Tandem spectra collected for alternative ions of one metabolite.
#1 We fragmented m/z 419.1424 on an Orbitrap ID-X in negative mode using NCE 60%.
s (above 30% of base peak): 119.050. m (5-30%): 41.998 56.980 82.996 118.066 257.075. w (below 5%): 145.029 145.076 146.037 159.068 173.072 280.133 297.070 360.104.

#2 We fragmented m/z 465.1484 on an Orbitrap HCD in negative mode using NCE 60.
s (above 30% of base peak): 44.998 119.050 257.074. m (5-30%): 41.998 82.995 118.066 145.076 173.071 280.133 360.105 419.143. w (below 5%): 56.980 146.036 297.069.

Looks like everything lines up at 420.1497 from 419.1424 as [M-H]-; 420.1502 from 465.1484 as [M+HCOO]- neutral.
formula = C24H24N2O3S
fragments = from the [M-H]- precursor, 257.075 C14H13N2OS-; 119.050 C8H7O-; 118.066 C8H8N-; 82.996 C4H3S-; 41.998 CNO-
smiles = COc1ccc(CCC(=O)Nc2ccc3c(c2)CN(C(=O)c2cccs2)CC3)cc1
